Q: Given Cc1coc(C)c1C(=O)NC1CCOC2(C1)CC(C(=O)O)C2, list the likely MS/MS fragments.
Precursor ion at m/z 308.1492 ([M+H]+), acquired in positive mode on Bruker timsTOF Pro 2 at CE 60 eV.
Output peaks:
{"mz": 67.055, "i": 0.03} "C5H7+"
{"mz": 77.039, "i": 0.22} "C6H5+"
{"mz": 79.055, "i": 0.04} "C6H7+"
{"mz": 91.055, "i": 0.15} "C7H7+"
{"mz": 93.070, "i": 0.07} "C7H9+"
{"mz": 97.066, "i": 0.03} "C6H9O+"
{"mz": 123.044, "i": 1.00} "C7H7O2+"
